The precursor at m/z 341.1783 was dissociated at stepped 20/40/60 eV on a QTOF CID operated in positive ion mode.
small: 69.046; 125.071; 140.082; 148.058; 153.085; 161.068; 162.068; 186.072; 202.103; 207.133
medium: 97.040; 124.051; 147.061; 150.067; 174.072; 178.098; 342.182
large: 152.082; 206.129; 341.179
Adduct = [M+H]+
Formula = C19H21FN4O
Fragments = 206.129 C11H16N3O+, 152.082 C7H10N3O+, 124.051 C5H6N3O+
Rdbe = 11
Smiles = CCn1ccnc(N2CCC(c3c[nH]c4cc(F)ccc34)CC2)c1=O
Name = 1-ethyl-3-[4-(6-fluoro-1H-indol-3-yl)piperidin-1-yl]-1,2-dihydropyrazin-2-one
